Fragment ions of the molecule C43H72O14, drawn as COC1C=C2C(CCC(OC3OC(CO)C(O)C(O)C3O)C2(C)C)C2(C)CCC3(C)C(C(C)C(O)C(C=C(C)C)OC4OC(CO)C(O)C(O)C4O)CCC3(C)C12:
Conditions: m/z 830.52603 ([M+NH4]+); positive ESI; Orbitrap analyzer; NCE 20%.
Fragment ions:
99.08019 79 C6H11O+
137.13257 73 C10H17+
161.13241 458 C12H17+
163.05975 163 C6H11O5+
187.14815 115 C14H19+
189.16385 126 C14H21+
207.17423 109 C14H23O+
233.19026 104 C16H25O+
295.24251 749 C22H31+
313.25289 999 C22H33O+
323.27349 380 C24H35+
341.28385 249 C24H37O+
403.33551 71 C30H43+
421.34687 625 C30H45O+
439.35746 895 C30H47O2+
503.33591 80 C30H47O6+
